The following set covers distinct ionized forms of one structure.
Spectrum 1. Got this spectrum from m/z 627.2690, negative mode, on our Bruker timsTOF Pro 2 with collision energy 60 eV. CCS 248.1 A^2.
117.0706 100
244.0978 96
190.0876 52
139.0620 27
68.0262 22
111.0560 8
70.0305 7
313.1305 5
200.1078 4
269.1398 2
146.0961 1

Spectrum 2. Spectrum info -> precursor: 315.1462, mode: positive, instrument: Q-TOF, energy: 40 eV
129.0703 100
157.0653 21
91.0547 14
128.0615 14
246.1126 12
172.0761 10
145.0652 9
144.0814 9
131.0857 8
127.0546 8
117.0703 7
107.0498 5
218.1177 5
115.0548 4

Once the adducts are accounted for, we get 314.1381 from 627.2690 as [2M-H]-; 314.1389 from 315.1462 as [M+H]+.
Which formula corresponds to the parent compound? C16H18N4O3. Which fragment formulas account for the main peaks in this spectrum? from the [2M-H]- precursor, 244.0978 C14H14NO3-; 190.0876 C11H12NO2-; 139.0620 C5H7N4O-; 117.0706 C9H9-; 68.0262 C2H2N3-. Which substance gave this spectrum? rac-(3R,4S)-4-phenyl-1-[3-(1H-1,2,3-triazol-1-yl)propanoyl]pyrrolidine-3-carboxylic acid. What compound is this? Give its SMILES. O=C(O)C1CN(C(=O)CCn2ccnn2)CC1c1ccccc1.
